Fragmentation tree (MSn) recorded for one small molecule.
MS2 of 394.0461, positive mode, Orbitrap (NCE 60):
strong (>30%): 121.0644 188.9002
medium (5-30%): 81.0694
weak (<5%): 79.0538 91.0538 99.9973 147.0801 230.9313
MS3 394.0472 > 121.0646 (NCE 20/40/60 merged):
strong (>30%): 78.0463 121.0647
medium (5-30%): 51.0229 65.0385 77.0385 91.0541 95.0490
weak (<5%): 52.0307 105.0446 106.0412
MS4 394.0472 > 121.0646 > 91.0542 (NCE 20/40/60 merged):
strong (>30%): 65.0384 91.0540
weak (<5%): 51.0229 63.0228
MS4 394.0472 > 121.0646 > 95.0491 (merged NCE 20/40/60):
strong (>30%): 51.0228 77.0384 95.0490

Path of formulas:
C18H21BrNO2S+ -(C10H12BrNOS)-> C8H9O+ -(CH2O)-> C7H7+
C18H21BrNO2S+ -(C10H12BrNOS)-> C8H9O+ -(C2H2)-> C6H7O+
Adduct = [M+H]+
Formula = C18H20BrNO2S
Smiles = COc1ccc(C2CCCCN(C(=O)c3cc(Br)cs3)C2)cc1
